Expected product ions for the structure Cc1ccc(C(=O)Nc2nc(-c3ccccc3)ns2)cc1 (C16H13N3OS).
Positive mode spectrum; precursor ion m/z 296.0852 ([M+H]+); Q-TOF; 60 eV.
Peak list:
**tall (30-100%)** 91.0545
**medium (5-30%)** 119.0497 65.0389
